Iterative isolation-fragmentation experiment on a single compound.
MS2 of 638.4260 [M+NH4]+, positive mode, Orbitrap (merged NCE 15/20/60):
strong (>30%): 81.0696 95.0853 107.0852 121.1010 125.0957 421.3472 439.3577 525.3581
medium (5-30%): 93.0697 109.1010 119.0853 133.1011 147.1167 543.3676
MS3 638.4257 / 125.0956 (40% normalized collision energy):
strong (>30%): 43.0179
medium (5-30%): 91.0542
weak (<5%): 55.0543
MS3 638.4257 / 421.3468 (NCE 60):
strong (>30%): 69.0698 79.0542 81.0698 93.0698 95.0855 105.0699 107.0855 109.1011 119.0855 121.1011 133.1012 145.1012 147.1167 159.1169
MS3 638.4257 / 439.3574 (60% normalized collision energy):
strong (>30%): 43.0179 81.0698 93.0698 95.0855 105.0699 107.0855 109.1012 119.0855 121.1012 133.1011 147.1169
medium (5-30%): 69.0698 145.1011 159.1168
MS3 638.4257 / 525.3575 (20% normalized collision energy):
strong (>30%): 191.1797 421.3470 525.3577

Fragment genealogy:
C35H60NO9+, minus C27H47NO8 gives C8H13O+
C35H60NO9+, minus C5H15NO8 gives C30H45O+
C35H60NO9+, minus C5H13NO7 gives C30H47O2+
C35H60NO9+, minus C2H11NO4 gives C33H49O5+
- Which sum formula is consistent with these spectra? C35H56O9
- Putative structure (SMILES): C=C(C)C(O)CCC(C)(O)C1(O)CCC2(C)C1C(OC(C)=O)CC1C3(C)CCC(OC(=O)CC(=O)O)C(C)(C)C3CCC12C
- In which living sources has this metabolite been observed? Betula pendula
